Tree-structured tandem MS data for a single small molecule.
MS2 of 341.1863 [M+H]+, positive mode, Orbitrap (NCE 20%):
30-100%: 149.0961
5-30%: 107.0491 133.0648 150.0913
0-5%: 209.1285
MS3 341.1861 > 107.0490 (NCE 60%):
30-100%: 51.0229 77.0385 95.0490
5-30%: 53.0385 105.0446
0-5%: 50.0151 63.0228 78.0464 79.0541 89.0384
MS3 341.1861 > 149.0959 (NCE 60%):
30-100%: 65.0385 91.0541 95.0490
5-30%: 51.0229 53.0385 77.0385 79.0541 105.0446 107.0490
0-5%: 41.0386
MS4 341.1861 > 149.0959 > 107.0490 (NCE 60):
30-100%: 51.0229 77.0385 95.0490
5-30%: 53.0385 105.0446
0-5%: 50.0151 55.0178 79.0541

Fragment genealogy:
C20H25N2O3+ -(C13H18N2O2)-> C7H7O+
C20H25N2O3+ -(C10H12N2O2)-> C10H13O+ -(C3H6)-> C7H7O+
1. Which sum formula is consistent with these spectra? C20H24N2O3
2. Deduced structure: CC(C)Oc1ccccc1CNC(=O)NC1c2ccccc2CC1O
